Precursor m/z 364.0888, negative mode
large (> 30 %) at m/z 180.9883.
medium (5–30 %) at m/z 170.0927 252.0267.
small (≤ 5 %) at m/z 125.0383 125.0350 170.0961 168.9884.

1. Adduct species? [M-H]-
2. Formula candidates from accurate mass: C17H20ClN3O2S (-1.1 ppm), C14H18ClF2N3O4 (+1.9 ppm), C11H25Cl2N3O4S (+4.9 ppm), C21H17FNO2P (-5.5 ppm), C11H18ClFN7O2P (+7.8 ppm); 116 CHNOPSFCl formulas within 10 ppm
3. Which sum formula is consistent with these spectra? C17H20ClN3O2S
4. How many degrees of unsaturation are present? 9
5. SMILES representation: Cc1c(CNC(=O)CN2CCN(C)C(=O)C2)sc2ccc(Cl)cc12
6. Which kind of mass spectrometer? Bruker timsTOF Pro 2
7. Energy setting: 40 eV
8. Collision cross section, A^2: 192.4
